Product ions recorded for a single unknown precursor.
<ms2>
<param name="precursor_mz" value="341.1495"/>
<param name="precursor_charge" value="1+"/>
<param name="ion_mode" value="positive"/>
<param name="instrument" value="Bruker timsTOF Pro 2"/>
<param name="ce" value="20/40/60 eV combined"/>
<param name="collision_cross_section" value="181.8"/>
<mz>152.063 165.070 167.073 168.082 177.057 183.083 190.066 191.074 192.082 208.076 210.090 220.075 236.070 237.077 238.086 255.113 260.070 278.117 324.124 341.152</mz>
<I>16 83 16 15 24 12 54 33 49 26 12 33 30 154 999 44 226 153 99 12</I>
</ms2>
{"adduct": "[M+NH4]+", "precursor_ion": "C19H21N2O4+", "formula": "C19H17NO4", "rdbe": "12", "smiles": "CC(C)(Oc1cc2c(cc1-c1cccc(C#N)c1)CCO2)C(=O)O"}
